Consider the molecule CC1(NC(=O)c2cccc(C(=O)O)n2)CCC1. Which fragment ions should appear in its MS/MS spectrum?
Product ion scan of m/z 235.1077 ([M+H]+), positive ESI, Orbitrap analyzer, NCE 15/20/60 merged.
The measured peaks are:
235.1087 0.03 / 167.0450 1.00 / 140.0340 0.25 / 104.0128 0.08 / 94.0284 0.09 / 78.0335 0.04 / 69.0695 0.29 / 41.0385 0.12
